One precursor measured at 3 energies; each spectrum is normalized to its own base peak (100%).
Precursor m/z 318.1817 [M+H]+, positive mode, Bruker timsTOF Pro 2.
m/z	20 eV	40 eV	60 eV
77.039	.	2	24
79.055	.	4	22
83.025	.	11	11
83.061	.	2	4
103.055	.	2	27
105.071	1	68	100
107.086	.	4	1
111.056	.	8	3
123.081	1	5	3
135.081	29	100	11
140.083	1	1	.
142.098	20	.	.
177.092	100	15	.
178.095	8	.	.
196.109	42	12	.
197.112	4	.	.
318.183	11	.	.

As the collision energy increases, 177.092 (C11H13O2+) gives way to 105.071 (C8H9+) as the dominant ion.
Chemical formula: C17H23N3O3
Annotated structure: o1nc(C)nc1C(C)N(C)C(=O)CCOc1cc(C)ccc1C
